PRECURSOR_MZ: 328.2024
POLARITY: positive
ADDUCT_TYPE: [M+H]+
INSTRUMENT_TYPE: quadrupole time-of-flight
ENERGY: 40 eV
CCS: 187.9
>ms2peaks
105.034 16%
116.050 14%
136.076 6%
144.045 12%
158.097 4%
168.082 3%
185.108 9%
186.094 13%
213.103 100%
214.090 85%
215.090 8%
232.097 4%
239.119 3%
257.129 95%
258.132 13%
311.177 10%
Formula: C19H25N3O2
Smiles: CC(C)c1oc(-c2ccccc2)nc1C(=O)N1CCNC(C)(C)C1
Name: 3,3-dimethyl-1-[2-phenyl-5-(propan-2-yl)-1,3-oxazole-4-carbonyl]piperazine
